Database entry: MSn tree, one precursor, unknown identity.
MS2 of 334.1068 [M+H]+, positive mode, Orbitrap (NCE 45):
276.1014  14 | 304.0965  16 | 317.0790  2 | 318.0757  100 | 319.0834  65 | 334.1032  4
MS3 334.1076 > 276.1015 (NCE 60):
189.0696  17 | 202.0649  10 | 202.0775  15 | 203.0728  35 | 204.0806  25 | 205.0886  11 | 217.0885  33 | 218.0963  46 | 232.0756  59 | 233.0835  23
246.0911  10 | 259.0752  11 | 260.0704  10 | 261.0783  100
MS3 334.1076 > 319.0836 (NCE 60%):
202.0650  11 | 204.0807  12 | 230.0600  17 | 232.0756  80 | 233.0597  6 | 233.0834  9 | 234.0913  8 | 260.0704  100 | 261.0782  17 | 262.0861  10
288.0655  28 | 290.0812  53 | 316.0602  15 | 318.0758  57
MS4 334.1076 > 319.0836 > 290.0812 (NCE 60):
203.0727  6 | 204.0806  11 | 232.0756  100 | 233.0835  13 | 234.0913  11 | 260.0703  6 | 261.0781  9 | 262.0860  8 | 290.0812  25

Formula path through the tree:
C20H16NO4+ -(C2H2O2)-> C18H14NO2+
C20H16NO4+ -(CH3)-> C19H13NO4+ -(CHO)-> C18H12NO3+
- What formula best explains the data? C20H15NO4
- Chemical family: Alkaloids and derivatives / Benzophenanthridine alkaloids
- Deduced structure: CN1Cc2c(ccc3c2OCO3)-c2ccc3cc4c(cc3c21)OCO4
- Can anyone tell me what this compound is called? Dihydrosanguinarine
- From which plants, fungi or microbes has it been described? Chelidonium majus, Papaver somniferum, Papaver bracteatum, Eschscholzia californica and others
